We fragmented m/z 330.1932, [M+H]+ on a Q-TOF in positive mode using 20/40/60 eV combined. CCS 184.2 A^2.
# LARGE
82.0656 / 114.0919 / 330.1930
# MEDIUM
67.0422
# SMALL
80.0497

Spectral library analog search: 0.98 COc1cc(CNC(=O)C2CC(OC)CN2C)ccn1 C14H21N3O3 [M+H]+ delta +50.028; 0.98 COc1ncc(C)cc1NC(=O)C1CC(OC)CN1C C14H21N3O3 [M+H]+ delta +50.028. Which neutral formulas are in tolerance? C17H23N5O2 (+2.3 ppm), C17H31NOS2 (+3.7 ppm), C11H25F2N5O4 (-4.7 ppm), C14H27N5O2S (-8.0 ppm); 27 CHNOPSFCl formulas within 10 ppm. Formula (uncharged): C17H23N5O2. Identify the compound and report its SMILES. COC1CC(C(=O)N2CCN(c3ccc(C#N)nc3)CC2)N(C)C1.
